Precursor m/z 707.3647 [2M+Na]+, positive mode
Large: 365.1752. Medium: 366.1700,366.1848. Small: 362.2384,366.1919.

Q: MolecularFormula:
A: C16H24F2N4O2
Q: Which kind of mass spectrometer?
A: Bruker timsTOF Pro 2
Q: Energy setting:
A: 40 eV
Q: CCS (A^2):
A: 252.7
